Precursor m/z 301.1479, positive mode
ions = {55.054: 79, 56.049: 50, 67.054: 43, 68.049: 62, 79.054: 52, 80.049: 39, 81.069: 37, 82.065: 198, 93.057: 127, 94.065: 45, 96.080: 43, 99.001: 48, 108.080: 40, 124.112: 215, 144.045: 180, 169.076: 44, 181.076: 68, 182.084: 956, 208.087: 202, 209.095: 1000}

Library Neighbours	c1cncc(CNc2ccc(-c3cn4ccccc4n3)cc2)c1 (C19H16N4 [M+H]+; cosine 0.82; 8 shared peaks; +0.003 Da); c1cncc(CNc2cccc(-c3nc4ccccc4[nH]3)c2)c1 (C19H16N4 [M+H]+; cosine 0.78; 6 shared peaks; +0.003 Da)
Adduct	[M+H]+
Formula	C16H20N4S
Groups	tertiary amine; benzene ring; pyrrolidine
Smiles	CC1CC(Nc2nc(-c3ccccc3)ns2)CN1C1CC1
Instrument	Orbitrap ID-X
Collision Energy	NCE 60
